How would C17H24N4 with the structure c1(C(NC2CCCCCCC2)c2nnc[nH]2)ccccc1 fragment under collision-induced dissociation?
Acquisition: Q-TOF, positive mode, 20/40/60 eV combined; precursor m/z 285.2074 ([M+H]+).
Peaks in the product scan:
mz[158.0717]=100 = C9H8N3+;
mz[131.0608]=29;
mz[77.0389]=8 = C6H5+;
mz[104.0498]=6 = C7H6N+;
mz[285.2076]=4 = C17H25N4+;
mz[128.1436]=4 = C8H18N+;
mz[103.0546]=4 = C8H7+;
mz[117.0574]=2 = C8H7N+
